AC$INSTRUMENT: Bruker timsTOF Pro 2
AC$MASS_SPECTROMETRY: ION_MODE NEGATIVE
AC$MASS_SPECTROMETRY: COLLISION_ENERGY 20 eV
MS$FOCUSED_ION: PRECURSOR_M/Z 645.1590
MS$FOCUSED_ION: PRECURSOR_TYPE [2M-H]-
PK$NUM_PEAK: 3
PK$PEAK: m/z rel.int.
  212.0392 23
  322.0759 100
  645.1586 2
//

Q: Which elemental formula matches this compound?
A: C15H17NO5S
Q: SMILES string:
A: CC1Cc2cc(S(=O)(=O)NC3C=CC(C(=O)O)C3)ccc2O1
